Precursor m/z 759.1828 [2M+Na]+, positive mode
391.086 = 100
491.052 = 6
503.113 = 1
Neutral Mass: 368.0961
Formula: C17H21ClN2O3S
Rdbe: 8
Instrument: Bruker timsTOF Pro 2
Collision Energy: 40 eV
Ccs: 251.8
